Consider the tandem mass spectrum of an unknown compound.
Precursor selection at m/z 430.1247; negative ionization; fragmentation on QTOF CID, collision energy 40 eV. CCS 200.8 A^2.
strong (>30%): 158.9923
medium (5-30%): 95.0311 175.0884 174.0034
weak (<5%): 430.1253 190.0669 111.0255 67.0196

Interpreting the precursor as [M-H]- gives M = 430.1247 + 1.0073, i.e. 431.1320 Da.
Of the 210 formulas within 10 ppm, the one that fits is C21H22FN3O4S (+1.1 ppm, RDBE 12).
Fragment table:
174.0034 C6H5FNO2S-, loss of C15H16N2O2
158.9923 C6H4FO2S-, loss of C15H17N3O2
95.0311 C6H4F-, loss of C15H17N3O4S
Formula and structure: C21H22FN3O4S; c1cc(F)ccc1S(=O)(=O)N1CCCC1C(=O)Nc1ccc(N2CCCC2=O)cc1
